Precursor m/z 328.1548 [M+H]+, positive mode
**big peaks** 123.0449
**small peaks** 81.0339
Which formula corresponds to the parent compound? C19H21NO4. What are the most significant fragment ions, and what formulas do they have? 123.0449 C7H7O2+, 81.0339 C5H5O+. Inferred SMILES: Cc1cc(C(=O)N2CCC(C(=O)O)(c3ccccc3)CC2)c(C)o1. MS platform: Bruker timsTOF Pro 2. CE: 40 eV. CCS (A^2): 180.6.
